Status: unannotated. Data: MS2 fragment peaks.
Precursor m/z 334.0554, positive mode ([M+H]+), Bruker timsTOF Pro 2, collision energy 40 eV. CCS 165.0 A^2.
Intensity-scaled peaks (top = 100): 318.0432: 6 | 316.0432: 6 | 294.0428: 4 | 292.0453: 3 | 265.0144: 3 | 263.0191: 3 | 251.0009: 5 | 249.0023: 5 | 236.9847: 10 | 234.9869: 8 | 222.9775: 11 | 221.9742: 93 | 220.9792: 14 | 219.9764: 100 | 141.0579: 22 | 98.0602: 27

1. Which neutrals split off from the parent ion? H2O (water) to 316.0432
2. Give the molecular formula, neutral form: C15H16BrN3O
3. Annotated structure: C1CC(=O)NCCN1Cc1cc(Br)cc2cccnc12
4. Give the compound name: 1-[(6-bromoquinolin-8-yl)methyl]-1,4-diazepan-5-one
